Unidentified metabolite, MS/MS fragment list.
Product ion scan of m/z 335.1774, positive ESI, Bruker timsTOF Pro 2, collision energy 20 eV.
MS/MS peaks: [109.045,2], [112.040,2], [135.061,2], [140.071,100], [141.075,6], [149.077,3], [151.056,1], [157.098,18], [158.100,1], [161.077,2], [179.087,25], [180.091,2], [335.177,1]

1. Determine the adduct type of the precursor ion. [M+H]+
2. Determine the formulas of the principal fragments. 179.087 C11H12FO+, 157.098 C7H13N2O2+, 140.071 C7H10NO2+
3. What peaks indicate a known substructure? 109.045 = fluorobenzyl
4. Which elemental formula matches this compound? C18H23FN2O3
5. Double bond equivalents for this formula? 8
6. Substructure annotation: amide; benzene ring; aryl fluoride
7. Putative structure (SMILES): CN(C)C(=O)C1CC1C(=O)NC1(c2ccc(F)cc2)CCOCC1
8. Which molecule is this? (1R,2S)-N2-[4-(4-fluorophenyl)oxan-4-yl]-N1,N1-dimethylcyclopropane-1,2-dicarboxamide
